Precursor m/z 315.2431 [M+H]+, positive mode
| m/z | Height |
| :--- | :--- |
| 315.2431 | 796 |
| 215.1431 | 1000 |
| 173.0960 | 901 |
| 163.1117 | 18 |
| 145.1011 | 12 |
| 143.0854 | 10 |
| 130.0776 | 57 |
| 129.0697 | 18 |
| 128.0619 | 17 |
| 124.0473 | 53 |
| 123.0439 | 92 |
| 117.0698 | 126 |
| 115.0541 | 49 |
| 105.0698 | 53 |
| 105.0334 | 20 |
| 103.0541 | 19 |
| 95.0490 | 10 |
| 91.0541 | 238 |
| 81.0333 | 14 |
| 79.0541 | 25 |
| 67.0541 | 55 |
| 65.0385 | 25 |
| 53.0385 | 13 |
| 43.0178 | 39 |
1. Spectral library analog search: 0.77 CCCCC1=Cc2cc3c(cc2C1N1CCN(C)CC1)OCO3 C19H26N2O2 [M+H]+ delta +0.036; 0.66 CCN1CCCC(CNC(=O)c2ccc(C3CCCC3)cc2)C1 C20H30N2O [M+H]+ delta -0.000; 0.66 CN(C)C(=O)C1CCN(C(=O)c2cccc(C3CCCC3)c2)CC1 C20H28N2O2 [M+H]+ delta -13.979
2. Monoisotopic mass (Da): 314.2358
3. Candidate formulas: C20H30N2O (0.0 ppm), C17H31FN2O2 (-3.6 ppm), C15H30F4N2 (+4.2 ppm), C13H27FN8 (+4.9 ppm); 5 CHNOPSFCl formulas within 5 ppm
4. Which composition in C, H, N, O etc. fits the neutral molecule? C20H30N2O
5. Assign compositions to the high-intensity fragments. 215.1431 C15H19O+, 173.0960 C12H13O+, 91.0541 C7H7+
6. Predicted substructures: ketone; tertiary amine; benzene ring; piperazine
7. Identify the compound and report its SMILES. CN1CCN(CCCC(=O)c2ccc(C3CCCC3)cc2)CC1
8. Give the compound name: 1-(4-cyclopentylphenyl)-4-(4-methyl-1-piperazinyl)-1-butanone
9. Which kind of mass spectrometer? Orbitrap ID-X, MSn scans merged into one pseudo-MS2
10. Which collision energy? stepped or merged NCE 20/30/40/60
